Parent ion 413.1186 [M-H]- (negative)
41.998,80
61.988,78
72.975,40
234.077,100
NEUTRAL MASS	414.1263
FORMULA	C22H18N6OS
SMILES	O=C(CSc1nnc2c3cc(-c4ccccc4)nn3ccn12)NCc1ccccc1
NAME	N-BENZYL-2-[(9-PHENYLPYRAZOLO[1,5-A][1,2,4]TRIAZOLO[3,4-C]PYRAZIN-3-YL)SULFANYL]ACETAMIDE
INSTRUMENT	Orbitrap ID-X
COLLISION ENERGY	60% (normalized)
